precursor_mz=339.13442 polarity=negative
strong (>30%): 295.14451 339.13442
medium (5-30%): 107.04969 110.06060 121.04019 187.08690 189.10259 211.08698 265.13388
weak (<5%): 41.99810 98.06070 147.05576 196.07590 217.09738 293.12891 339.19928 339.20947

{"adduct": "[M-H]-", "formula": "C19H20N2O4", "smiles": "O=C(O)c1cncc(C(=O)N2CCC(COCc3ccccc3)C2)c1", "instrument": "Orbitrap ID-X", "collision_energy": "NCE 20"}
